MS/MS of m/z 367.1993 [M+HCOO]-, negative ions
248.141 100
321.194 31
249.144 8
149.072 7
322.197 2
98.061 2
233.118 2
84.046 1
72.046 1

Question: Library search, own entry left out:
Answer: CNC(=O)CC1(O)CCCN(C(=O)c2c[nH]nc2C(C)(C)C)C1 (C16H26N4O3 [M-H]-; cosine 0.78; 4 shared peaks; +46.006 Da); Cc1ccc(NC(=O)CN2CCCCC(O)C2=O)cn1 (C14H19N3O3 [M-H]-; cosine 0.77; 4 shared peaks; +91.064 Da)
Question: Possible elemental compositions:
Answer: C13H27FN4O4 (-1.7 ppm), C16H26N4O3 (+1.9 ppm), C11H24F2N8O (-9.4 ppm), C14H25F3N4O (+9.5 ppm); 17 CHNOPSFCl formulas within 10 ppm
Question: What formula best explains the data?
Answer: C16H26N4O3
Question: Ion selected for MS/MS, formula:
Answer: C17H27N4O5-
Question: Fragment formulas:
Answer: 321.194 C16H25N4O3-; 248.141 C13H18N3O2-; 149.072 C8H9N2O-
Question: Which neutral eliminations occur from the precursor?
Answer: CH2O2 (formic acid from the adduct) to 321.194
Question: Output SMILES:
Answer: CNC(=O)CC1(O)CCCN(C(=O)Cc2c(C)nn(C)c2C)C1
Question: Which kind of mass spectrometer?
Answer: Bruker timsTOF Pro 2
Question: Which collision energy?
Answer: stepped 20/40/60 eV
Question: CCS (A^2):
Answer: 185.8
